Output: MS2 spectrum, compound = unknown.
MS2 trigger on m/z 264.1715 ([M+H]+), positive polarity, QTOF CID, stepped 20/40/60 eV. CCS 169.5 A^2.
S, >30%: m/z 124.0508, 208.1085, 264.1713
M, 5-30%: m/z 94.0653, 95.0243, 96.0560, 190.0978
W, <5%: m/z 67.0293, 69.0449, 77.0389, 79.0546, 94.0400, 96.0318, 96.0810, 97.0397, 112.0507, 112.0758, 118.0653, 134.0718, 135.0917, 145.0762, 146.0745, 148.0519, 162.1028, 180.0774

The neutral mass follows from [M+H]+ as 264.1715 - 1.0073 = 263.1642 Da.
10 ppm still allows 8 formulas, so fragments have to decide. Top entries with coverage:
C7H21N9S +0.6 ppm, 61%
C14H21N3O2 +3.2 ppm, 99%
C9H22ClN7 +6.5 ppm, 71%
C7H18FN9O +9.1 ppm, 29%
Top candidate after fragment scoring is C14H21N3O2 at +3.2 ppm with RDBE 6.
Peak-by-peak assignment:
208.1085 C10H14N3O2+, loss of butene (C4H8)
190.0978 C10H12N3O+, loss of C4H10O
124.0508 C5H6N3O+, loss of C9H16O
95.0243 C4H3N2O+, loss of C10H19NO
94.0653 C6H8N+, loss of C8H14N2O2
Fragmentation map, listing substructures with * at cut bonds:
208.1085 *Oc1cncc(N2CC(O)C3(CC3)C2)n1
190.0978 *c1cncc(N2CC(O)C3(CC3)C2)n1
95.0243 *Oc1cncc(*)n1
94.0653 *C1CN(*)CC12CC2
Answer: 5-[6-(2-methylpropoxy)pyrazin-2-yl]-5-azaspiro[2.4]heptan-7-ol; C14H21N3O2; CC(C)COc1cncc(N2CC(O)C3(CC3)C2)n1
Stereo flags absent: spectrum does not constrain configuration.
